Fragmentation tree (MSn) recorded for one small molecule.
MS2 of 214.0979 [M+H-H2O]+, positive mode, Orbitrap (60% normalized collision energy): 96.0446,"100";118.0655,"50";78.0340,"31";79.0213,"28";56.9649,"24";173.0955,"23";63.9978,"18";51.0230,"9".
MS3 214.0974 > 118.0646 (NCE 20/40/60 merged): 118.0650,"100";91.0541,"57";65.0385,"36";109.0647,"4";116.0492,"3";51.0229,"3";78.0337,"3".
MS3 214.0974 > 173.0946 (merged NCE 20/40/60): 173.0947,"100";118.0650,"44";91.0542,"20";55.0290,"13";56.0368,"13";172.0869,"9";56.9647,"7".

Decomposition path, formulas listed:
C12H12N3O+ -(C2HO)-> C10H11N3+
formula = C12H13N3O2
smiles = CC(C)c1cc(C(=O)O)nn1-c1ccccn1
